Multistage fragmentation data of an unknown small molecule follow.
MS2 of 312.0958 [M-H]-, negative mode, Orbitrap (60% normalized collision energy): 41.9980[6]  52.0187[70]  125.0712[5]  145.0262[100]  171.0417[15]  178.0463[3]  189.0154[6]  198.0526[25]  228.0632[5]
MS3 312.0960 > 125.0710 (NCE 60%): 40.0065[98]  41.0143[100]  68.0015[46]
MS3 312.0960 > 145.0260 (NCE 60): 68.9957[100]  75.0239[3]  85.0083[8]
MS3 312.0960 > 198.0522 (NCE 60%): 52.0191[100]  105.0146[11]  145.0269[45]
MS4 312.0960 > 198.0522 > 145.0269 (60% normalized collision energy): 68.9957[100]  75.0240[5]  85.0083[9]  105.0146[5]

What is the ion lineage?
C14H13F3N3O2- -(C7H9N3O2)-> C7H4F3-
Formula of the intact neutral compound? C14H14F3N3O2
Annotated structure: Cn1c(NCc2cccc(C(F)(F)F)c2)cc(=O)n(C)c1=O
